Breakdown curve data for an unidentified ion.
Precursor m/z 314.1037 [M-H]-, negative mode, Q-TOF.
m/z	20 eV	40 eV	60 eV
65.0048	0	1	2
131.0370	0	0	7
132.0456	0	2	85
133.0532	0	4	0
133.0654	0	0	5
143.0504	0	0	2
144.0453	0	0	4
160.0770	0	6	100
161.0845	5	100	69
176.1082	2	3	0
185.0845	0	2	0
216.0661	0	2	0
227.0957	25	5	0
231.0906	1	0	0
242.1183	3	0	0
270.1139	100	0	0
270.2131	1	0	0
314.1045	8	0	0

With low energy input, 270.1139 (C16H16NO3-) is the prominent product ion; with high energy input, 160.0770 (C10H10NO-) is.
Q: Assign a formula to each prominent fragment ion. 270.1139 C16H16NO3-; 161.0845 C10H11NO-; 160.0770 C10H10NO-; 132.0456 C8H6NO-. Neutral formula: C17H17NO5. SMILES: c12ccc(OC)cc1CCCCN2C(=O)c1cc(C(=O)O)co1.
